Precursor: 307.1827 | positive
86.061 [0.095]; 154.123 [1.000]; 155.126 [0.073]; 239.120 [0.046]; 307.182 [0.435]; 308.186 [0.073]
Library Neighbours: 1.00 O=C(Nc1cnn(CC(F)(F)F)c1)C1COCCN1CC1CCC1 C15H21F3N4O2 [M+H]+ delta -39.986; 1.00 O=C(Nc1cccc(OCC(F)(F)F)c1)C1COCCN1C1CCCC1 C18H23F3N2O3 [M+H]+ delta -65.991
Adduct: [M+H]+
Candidate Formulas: C10H23FN8S (+1.2 ppm), C15H28FO3P (-1.9 ppm), C17H23FN2O2 (+3.5 ppm), C14H24F6 (-9.1 ppm), C15H31O2PS (-9.2 ppm); 21 CHNOPSFCl formulas within 10 ppm
Formula: C17H23FN2O2
Fragments: 239.120 C12H16FN2O2+; 154.123 C9H16NO+; 86.061 C4H8NO+
Smiles: Cc1cc(F)cc(NC(=O)C2COCCN2C2CCCC2)c1
Instrument: Bruker timsTOF Pro 2
Collision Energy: 20 eV
